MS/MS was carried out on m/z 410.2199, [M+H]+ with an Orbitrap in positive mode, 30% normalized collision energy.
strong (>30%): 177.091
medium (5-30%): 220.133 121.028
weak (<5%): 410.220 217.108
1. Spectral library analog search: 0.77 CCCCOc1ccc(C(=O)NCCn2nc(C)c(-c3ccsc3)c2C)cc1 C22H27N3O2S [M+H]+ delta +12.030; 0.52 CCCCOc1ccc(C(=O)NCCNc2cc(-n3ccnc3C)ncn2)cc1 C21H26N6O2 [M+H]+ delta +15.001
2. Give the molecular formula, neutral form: C22H27N5O3
3. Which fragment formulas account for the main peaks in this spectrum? 220.133 C13H18NO2+; 177.091 C11H13O2+; 121.028 C7H5O2+
4. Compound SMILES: CCCCOc1ccc(C(=O)NCCn2nc(-n3nc(C)cc3C)ccc2=O)cc1
